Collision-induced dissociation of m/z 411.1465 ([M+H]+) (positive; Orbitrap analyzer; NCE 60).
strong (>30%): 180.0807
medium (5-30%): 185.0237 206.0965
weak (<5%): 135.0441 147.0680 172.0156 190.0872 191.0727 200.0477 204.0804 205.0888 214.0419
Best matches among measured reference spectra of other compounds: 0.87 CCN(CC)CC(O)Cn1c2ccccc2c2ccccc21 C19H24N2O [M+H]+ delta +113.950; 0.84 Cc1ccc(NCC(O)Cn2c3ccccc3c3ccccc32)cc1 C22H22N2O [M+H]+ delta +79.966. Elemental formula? C23H23ClN2O3. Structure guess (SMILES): c1(Cl)cc(OC)c(NCC(O)Cn2c3ccccc3c3ccccc32)cc1OC.
